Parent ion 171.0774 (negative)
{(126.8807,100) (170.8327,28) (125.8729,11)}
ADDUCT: [M-H]-
FORMULA: C7H12N2O3
INSTRUMENT: Orbitrap ID-X, MSn scans merged into one pseudo-MS2
COLLISION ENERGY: NCE 20/30/40/60 merged
